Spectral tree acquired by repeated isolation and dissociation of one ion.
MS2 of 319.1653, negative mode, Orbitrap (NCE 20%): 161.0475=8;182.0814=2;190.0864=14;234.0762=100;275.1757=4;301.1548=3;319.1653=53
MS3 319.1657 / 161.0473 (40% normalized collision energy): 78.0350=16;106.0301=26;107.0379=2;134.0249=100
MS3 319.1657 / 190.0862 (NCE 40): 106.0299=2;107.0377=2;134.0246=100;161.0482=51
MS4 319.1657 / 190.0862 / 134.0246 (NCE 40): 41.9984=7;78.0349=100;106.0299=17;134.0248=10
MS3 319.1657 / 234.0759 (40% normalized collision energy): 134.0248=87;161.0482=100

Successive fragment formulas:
C17H23N2O4-, minus C8H16NO2 gives C9H7NO2-
C17H23N2O4-, minus C6H11NO2 gives C11H12NO2-, minus C4H8 gives C7H4NO2-
C17H23N2O4-, minus C5H11N gives C12H12NO4-
Question: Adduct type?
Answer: [M-H]-
Question: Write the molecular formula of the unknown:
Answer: C17H24N2O4
Question: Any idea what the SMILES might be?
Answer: CCOc1ccc(NC(=O)CC(C(=O)O)N2CCCCC2)cc1
